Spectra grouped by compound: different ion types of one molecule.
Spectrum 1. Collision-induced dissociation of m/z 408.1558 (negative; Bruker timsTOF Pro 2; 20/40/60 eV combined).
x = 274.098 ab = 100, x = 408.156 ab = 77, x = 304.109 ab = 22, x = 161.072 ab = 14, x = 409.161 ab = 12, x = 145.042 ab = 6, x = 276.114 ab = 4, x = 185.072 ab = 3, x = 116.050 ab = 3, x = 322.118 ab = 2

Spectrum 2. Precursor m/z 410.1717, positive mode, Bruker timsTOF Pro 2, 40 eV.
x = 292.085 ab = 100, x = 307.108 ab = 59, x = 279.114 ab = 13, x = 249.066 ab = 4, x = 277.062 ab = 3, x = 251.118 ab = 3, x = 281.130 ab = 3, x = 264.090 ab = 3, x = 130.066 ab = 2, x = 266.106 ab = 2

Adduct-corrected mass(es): 409.1631 from 408.1558 as [M-H]-, 409.1644 from 410.1717 as [M+H]+.
1. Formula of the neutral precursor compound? C22H23N3O5
2. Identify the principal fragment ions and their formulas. from the [M-H]- precursor, 304.109 C18H14N3O2-, 276.114 C17H14N3O-, 274.098 C17H12N3O-, 185.072 C11H9N2O-
3. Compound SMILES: C(CN(C)C(=O)c1cn(-c2ccccc2)nc1-c1ccc(OC)cc1OC)C(=O)O
